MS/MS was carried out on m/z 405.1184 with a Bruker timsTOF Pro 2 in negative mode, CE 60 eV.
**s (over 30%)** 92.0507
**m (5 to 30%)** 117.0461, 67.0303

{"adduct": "[M-H]-", "neutral_mass": "406.1253", "candidate_formulas": "C11H28Cl2N8S2 (+0.3 ppm), C19H17F3N4O3 (+1.0 ppm), C17H24F6S2 (+8.2 ppm), C22H14N8O (-8.3 ppm), C14H23ClF4N4OS (+9.7 ppm); 179 CHNOPSFCl formulas within 10 ppm", "formula": "C19H17F3N4O3", "fragments": "117.0461 C7H5N2-; 92.0507 C6H6N-; 67.0303 C3H3N2-", "smiles": "CC1NC(C(=O)Nc2cccc(OCC(F)(F)F)c2)=NN(c2ccccc2)C1=O"}
